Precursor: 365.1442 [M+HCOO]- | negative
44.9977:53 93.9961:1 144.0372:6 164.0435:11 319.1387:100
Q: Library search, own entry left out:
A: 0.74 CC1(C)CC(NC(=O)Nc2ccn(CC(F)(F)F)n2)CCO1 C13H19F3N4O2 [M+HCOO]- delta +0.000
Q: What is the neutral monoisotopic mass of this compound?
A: 320.1460
Q: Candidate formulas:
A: C13H19F3N4O2 (0.0 ppm), C10H20F4N4O3 (-3.6 ppm), C12H23F3O6 (+4.1 ppm), C18H24O3S (+4.3 ppm), C17H27Cl2F (-4.3 ppm); 18 CHNOPSFCl formulas within 5 ppm
Q: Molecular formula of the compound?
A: C13H19F3N4O2
Q: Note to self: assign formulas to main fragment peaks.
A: 319.1387 C13H18F3N4O2-; 164.0435 C5H5F3N3-; 144.0372 C5H4F2N3-
Q: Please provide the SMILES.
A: CC1(C)CC(NC(=O)Nc2cnn(CC(F)(F)F)c2)CCO1
Q: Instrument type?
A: Orbitrap ID-X
Q: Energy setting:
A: NCE 20%
